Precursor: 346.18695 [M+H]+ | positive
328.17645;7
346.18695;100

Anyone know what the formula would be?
C17H23N5O3
Structure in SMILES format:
COc1cc(OC)nc(NCc2ccnc(N3CCCC(O)C3)c2)n1
MS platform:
Orbitrap ID-X
CE:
20% (normalized)
